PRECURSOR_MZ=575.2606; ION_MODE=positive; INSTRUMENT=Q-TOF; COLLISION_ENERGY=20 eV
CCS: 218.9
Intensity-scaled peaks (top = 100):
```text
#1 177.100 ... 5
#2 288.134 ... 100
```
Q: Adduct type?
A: [2M+H]+
Q: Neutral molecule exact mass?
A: 287.1270
Q: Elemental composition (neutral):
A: C15H17N3O3
Q: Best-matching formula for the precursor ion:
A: C30H35N6O6+
Q: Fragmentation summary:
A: 288.134 C15H18N3O3+
